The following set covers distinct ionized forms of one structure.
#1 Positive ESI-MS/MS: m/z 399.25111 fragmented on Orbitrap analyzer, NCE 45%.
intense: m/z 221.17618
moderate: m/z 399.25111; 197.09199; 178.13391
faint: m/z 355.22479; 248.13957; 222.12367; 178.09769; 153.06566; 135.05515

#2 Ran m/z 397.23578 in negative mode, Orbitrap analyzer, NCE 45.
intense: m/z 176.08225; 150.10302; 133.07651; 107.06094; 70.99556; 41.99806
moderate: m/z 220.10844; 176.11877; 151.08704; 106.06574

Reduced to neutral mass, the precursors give 398.2438 from 399.25111 as [M+H]+; 398.2431 from 397.23578 as [M-H]-.
1. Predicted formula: C21H30N6O2
2. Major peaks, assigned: from the [M-H]- precursor, 176.08225 C9H10N3O-, 150.10302 C8H12N3-, 133.07651 C8H9N2-, 107.06094 C6H7N2-, 41.99806 CNO-
3. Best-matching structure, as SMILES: Cc1cc(N2CCN(C(=O)c3n[nH]c4c3CC(C)OC4C)CC2)nc(C(C)C)n1
